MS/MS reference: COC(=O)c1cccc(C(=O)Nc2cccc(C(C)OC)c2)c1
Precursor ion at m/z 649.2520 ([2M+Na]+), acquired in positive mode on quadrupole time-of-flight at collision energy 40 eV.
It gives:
> 158.0121   8
> 165.0699   6
> 282.1125   100 C17H16NO3+
> 336.1213   35 C18H19NNaO4+
CCS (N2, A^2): 237.5
